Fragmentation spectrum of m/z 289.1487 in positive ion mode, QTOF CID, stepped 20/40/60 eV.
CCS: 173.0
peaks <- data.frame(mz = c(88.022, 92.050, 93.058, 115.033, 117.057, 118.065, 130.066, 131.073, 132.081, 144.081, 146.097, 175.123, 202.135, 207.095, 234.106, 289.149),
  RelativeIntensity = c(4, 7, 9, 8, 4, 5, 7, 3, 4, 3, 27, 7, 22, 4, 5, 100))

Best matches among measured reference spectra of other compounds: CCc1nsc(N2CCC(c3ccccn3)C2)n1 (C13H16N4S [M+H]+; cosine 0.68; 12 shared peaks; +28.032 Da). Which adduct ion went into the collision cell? [M+H]+. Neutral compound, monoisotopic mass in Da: 288.1409. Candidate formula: C15H20N4S. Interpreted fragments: 146.097 C10H12N+, 130.066 C9H8N+, 115.033 C4H7N2S+, 93.058 C6H7N+, 92.050 C6H6N+. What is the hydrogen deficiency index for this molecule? 8. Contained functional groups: pyridine; piperidine. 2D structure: CCc1nsc(N2CCC(Cc3cccnc3)CC2)n1.
